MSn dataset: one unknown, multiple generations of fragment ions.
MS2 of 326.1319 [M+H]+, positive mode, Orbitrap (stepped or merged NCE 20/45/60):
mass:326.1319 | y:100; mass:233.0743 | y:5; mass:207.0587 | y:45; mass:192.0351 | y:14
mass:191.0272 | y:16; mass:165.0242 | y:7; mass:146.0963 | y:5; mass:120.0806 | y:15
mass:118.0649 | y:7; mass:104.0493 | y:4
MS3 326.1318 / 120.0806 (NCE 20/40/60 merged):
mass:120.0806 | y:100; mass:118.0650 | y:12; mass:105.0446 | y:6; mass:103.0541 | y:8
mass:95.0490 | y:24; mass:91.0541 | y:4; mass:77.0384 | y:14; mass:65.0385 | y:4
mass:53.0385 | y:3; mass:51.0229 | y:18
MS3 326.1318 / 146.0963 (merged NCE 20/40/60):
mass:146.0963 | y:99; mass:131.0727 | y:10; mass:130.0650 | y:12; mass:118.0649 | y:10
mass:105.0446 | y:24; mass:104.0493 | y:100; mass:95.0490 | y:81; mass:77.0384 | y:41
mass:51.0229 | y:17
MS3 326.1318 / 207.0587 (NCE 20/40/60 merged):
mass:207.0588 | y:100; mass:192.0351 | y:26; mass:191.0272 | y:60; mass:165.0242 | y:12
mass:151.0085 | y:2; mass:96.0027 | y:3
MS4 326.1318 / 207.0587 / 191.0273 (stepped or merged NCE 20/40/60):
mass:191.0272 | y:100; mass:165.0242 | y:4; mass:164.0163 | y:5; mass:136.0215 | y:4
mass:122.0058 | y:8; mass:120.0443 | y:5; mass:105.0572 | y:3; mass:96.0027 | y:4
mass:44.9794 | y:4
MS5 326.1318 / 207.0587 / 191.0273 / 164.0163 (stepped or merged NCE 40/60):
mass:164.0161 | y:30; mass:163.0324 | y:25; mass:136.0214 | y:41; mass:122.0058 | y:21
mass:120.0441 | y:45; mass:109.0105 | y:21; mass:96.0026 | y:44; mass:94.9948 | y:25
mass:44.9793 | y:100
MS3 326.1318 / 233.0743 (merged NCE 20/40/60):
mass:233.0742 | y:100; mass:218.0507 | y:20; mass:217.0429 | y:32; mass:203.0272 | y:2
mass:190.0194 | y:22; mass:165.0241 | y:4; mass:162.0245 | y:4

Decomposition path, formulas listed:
C18H20N3OS+, minus C10H10N2OS gives C8H10N+
C18H20N3OS+, minus C8H8N2OS gives C10H12N+
C18H20N3OS+, minus C8H9N gives C10H11N2OS+, minus CH4 gives C9H7N2OS+, minus CHN gives C8H6NOS+
C18H20N3OS+, minus C6H7N gives C12H13N2OS+
Which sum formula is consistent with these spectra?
C18H19N3OS
Structure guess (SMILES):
COc1cccc2sc(N3CCN(c4ccccc4)CC3)nc12
